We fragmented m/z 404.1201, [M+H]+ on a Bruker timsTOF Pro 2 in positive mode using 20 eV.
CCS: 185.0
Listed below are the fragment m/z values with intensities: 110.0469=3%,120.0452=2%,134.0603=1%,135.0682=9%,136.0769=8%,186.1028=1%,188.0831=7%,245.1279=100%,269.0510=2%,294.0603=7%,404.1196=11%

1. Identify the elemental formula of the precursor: C18H19FN5O3S+
2. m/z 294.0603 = C14H13FNO3S+
3. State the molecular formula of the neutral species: C18H18FN5O3S
4. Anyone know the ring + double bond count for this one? 12
5. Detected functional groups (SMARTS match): methoxy; aniline nitrogen; sulfonamide; benzene ring; aryl fluoride
6. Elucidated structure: C(c1nnnn1C1CC1)N(c1ccccc1OC)S(=O)(=O)c1ccc(F)cc1
